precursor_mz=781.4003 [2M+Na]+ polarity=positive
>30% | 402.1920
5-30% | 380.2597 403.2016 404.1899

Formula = C18H29N5O2S
Precursor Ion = C36H58N10NaO4S2+
Rdbe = 7
Instrument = Bruker timsTOF Pro 2
Collision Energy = 40 eV
Ccs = 270.0
